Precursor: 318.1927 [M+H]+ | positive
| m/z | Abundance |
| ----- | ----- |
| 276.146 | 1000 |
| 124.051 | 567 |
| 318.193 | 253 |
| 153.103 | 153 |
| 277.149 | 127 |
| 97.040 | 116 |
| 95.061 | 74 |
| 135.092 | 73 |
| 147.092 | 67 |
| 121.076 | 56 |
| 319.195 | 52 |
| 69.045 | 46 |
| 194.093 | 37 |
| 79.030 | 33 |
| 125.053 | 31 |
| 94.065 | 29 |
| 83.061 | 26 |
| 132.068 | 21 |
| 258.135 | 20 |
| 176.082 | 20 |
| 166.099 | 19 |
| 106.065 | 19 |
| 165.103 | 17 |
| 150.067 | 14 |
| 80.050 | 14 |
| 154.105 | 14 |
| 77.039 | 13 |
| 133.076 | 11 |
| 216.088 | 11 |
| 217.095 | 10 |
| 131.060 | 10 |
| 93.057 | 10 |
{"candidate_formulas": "C8H25ClFN9O (-0.1 ppm), C16H23N5O2 (+0.8 ppm), C13H27ClF3N3 (+2.7 ppm), C13H27N5O2S (-9.8 ppm); 15 CHNOPSFCl formulas within 10 ppm", "formula": "C16H23N5O2", "precursor_ion": "C16H24N5O2+", "rdbe": "8", "smiles": "CC(C)Oc1nccnc1N1CC(CO)C(c2cnn(C)c2)C1", "name": "[(3S,4R)-4-(1-methyl-1H-pyrazol-4-yl)-1-[3-(propan-2-yloxy)pyrazin-2-yl]pyrrolidin-3-yl]methanol", "instrument": "Bruker timsTOF Pro 2", "collision_energy": "20/40/60 eV combined", "ccs": "181.0"}
